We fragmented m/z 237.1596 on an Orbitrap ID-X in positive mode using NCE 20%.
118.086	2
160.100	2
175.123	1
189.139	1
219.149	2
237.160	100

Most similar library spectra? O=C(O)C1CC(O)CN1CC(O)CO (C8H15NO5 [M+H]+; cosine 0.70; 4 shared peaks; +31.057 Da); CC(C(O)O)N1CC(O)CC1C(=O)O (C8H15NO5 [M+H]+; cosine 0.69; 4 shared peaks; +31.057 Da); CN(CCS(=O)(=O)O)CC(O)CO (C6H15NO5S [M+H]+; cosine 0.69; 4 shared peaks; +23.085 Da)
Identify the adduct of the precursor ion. [M+H]+
Best-fit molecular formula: C13H20N2O2
What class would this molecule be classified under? Piperazines
Resolved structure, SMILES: OCC(O)CN1CCN(c2ccccc2)CC1
